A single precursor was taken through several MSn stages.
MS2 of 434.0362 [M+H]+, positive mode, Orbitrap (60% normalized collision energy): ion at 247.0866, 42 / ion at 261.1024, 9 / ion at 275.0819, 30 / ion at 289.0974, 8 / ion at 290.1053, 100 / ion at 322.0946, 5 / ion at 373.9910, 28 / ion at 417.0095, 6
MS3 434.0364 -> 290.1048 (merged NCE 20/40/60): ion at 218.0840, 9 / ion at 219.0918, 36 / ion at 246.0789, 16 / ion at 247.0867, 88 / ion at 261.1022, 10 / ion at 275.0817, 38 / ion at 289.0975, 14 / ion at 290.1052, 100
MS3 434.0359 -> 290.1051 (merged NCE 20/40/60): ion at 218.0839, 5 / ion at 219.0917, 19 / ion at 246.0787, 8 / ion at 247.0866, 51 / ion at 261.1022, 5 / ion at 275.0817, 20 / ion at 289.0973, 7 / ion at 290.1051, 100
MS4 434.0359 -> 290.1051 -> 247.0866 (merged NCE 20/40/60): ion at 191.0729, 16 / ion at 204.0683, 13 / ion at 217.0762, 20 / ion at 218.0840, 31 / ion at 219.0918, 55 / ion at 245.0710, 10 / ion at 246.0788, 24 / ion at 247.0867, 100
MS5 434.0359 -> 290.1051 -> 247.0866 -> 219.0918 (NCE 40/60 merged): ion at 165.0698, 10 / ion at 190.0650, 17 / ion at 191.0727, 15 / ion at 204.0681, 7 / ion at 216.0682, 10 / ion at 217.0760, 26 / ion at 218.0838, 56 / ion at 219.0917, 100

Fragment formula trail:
C18H17IN3O2+ -(H3IN)-> C18H14N2O2+ -(C2H3O)-> C16H11N2O+ -(CO)-> C15H11N2+
Q: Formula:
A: C18H16IN3O2
Q: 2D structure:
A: COc1cccc(Nc2c(C(N)=O)cnc3c(C)cc(I)cc23)c1
